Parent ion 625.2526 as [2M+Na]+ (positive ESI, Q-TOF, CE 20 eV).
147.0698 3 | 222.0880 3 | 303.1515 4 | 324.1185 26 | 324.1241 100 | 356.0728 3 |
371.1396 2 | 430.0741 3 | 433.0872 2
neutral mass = 301.1314
formula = C17H19NO4
precursor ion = C34H38N2NaO8+
smiles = COc1ccccc1C(=O)N1CCOCC1c1ccc(C)o1
